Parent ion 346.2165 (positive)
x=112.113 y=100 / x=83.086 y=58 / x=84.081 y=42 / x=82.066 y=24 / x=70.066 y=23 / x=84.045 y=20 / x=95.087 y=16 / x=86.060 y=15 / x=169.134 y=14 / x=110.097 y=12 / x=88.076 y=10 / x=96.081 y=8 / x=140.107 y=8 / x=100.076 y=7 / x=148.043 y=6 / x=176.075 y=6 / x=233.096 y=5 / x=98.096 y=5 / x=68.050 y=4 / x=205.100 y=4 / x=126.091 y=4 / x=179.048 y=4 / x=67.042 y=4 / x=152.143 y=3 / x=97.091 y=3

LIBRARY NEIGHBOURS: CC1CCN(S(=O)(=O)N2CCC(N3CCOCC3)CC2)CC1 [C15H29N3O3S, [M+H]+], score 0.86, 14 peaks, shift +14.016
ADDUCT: [M+H]+
NEUTRAL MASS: 345.2086
FORMULA: C16H31N3O3S
FRAGMENTS: 112.113 C7H14N+; 84.081 C5H10N+; 83.086 C6H11+; 82.066 C5H8N+; 70.066 C4H8N+
SMILES: CC1(C)CCCN(S(=O)(=O)N2CCC(N3CCOCC3)CC2)C1
INSTRUMENT: Bruker timsTOF Pro 2
COLLISION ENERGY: 60 eV
CCS: 179.1
